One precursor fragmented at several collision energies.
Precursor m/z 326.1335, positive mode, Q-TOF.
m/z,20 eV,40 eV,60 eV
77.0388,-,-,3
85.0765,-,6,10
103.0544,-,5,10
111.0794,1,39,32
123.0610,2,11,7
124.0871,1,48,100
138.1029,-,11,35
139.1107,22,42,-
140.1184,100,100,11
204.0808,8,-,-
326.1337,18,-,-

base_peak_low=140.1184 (C7H14N3+); base_peak_high=124.0871 (C6H10N3+)
Which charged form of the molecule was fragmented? [M+H]+
Major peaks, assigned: 140.1184 C7H14N3+; 138.1029 C7H12N3+; 124.0871 C6H10N3+; 123.0610 C8H8F+; 103.0544 C8H7+
Molecular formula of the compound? C15H20FN3O2S
Structure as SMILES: CC(C)c1nnc(CS(=O)(=O)C(C)c2ccc(F)cc2)n1C
